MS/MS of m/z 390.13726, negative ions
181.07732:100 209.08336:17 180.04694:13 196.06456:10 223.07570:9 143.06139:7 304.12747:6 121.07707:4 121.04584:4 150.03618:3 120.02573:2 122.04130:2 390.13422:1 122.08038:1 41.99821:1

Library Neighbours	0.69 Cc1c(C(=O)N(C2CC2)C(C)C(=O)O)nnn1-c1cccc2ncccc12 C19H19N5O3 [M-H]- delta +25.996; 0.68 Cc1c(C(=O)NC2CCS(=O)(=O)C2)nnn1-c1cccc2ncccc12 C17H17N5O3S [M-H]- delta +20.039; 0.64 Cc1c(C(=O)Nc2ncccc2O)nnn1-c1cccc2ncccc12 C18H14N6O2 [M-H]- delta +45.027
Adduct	[M-H]-
Formula	C21H18FN5O2
Precursor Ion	C21H17FN5O2-
Smiles	Cc1c(C(=O)NC(CO)c2ccc(F)cc2)nnn1-c1cccc2cnccc12
Instrument	Orbitrap ID-X
Collision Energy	NCE 30%
